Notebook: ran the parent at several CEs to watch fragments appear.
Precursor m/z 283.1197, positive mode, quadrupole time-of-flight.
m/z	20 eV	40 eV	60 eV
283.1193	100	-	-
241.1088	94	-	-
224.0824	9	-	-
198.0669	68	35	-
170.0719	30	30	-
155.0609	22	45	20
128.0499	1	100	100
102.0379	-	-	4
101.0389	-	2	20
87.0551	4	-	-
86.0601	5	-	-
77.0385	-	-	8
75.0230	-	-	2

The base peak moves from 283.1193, C15H15N4O2+, at the lowest energy to 128.0499, C9H6N+, at the highest.
{"adduct": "[M+H]+", "fragments": "241.1088 C13H13N4O+; 198.0669 C11H8N3O+; 170.0719 C10H8N3+; 128.0499 C9H6N+", "formula": "C15H14N4O2", "smiles": "CC(=O)NC(C)c1nc(-c2ccc3ccccc3n2)no1"}
